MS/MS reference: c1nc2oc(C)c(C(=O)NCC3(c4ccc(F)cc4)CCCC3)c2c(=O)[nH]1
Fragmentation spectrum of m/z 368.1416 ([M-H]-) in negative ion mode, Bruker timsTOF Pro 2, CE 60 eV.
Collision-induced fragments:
78.011 = 2%
78.035 = 3%
79.019 = 11%
92.998 = 10%
135.032 = 10%
147.020 = 31%
148.027 = 100%
161.035 = 32%
162.032 = 7%
162.044 = 8%
175.014 = 8%
176.022 = 8%
176.047 = 17%
177.030 = 3%
205.049 = 15%
